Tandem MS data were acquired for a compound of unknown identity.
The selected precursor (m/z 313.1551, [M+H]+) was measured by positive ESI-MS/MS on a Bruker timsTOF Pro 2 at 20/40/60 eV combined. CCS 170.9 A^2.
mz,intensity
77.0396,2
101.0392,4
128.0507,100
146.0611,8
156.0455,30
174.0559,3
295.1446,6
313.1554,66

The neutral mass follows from [M+H]+ as 313.1551 - 1.0073 = 312.1478 Da.
Mass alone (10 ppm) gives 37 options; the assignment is C18H20N2O3, error +1.4 ppm, RDBE 10.
Breaking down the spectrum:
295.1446 C18H19N2O2+, loss of water (H2O)
156.0455 C10H6NO+, loss of C8H15NO2
146.0611 C9H8NO+, loss of C9H13NO2
128.0507 C9H6N+, loss of C9H15NO3
Likely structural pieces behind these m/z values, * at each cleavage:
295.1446 *C(=O)CCC1CCCN(C(=O)c2cc3ccccc3cn2)C1
156.0455 *C(=O)c1cc2ccccc2cn1
128.0507 *c1cc2ccccc2cn1
Identified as O=C(O)CCC1CCCN(C(=O)c2cc3ccccc3cn2)C1 (molecular formula C18H20N2O3).
